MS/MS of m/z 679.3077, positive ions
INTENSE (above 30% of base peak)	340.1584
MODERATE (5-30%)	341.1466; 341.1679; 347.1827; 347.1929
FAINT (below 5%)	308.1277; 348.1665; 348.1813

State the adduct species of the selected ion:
[2M+H]+
Best-fit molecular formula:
C18H18FN5O
Instrument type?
Bruker timsTOF Pro 2
CE:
40 eV
CCS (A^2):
264.7
